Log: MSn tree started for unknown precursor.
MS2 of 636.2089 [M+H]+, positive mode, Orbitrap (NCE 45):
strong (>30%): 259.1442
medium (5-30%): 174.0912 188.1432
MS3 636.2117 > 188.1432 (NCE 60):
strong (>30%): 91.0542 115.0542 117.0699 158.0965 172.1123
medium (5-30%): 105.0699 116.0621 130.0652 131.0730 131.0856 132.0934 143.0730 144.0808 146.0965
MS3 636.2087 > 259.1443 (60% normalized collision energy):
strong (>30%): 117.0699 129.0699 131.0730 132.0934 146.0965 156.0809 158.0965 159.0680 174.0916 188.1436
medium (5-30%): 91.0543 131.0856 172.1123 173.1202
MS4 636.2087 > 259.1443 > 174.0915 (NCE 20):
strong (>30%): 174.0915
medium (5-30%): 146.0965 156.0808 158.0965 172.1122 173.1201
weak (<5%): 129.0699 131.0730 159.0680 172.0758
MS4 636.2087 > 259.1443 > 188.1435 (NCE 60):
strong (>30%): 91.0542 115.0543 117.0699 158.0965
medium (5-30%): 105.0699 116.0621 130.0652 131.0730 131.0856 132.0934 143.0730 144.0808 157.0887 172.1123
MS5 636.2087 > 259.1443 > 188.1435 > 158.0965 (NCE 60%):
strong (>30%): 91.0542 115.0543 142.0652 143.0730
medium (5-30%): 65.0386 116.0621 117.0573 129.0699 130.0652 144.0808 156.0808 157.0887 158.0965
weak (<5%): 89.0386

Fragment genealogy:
C29H33F3N5O6S+ -(C16H15F3N4O6S)-> C13H18N+
C29H33F3N5O6S+ -(C14H14F3N3O4S)-> C15H19N2O2+ -(C4H7NO)-> C11H12NO+
C29H33F3N5O6S+ -(C14H14F3N3O4S)-> C15H19N2O2+ -(C2HNO2)-> C13H18N+ -(C2H6)-> C11H12N+
Q: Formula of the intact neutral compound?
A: C29H32F3N5O6S
Q: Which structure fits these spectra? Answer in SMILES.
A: Cc1cc(N2C(=O)NC(=O)C2(C)C)cc(C)c1CCS(=O)(=O)N1CCC2(CC1)N=C(c1ccc(OC(F)(F)F)cc1)NC2=O
